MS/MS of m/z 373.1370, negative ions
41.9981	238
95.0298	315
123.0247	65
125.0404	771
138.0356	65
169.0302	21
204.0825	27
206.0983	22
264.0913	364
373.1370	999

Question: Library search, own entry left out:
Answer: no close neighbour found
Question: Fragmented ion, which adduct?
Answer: [M-H]-
Question: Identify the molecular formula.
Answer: C20H20F2N2O3
Question: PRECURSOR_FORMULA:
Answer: C20H19F2N2O3-
Question: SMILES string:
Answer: O=C(NOCc1ccc(F)cc1)C1CCCN(C(=O)c2ccc(F)cc2)C1
Question: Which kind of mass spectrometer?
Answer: Orbitrap ID-X
Question: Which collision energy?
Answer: NCE 20
